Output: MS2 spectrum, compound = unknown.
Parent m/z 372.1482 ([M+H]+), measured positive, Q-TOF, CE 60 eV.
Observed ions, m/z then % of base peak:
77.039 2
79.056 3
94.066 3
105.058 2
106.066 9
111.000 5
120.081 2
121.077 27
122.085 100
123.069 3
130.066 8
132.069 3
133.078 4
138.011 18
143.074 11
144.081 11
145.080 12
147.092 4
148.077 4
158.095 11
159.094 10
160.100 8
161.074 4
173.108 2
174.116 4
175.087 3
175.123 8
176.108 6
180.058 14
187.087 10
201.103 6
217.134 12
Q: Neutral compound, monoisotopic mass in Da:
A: 371.1401
Q: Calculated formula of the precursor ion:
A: C20H23ClN3O2+
Q: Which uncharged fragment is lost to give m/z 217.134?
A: C7H6ClNO
Q: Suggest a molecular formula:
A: C20H22ClN3O2
Q: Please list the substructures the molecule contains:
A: amide; lactam; aniline nitrogen; benzene ring; aryl chloride
Q: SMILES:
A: CC(=O)Nc1ccc(NC2CCCN(c3ccccc3Cl)C2=O)cc1C
